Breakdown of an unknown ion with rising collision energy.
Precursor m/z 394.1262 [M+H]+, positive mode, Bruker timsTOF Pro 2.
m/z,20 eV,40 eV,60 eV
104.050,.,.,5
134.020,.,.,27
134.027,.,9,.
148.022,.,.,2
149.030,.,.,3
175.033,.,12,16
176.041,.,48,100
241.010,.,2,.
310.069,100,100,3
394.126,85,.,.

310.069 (C13H16N3O2S2+) dominates at low energy and 176.041 (C9H8N2S+) at high energy.
fragments: 310.069 C13H16N3O2S2+; 176.041 C9H8N2S+; 175.033 C9H7N2S+
formula: C18H23N3O3S2
smiles: CCCCC(=O)Nc1nc(-c2ccc(S(=O)(=O)N3CCCC3)cc2)cs1
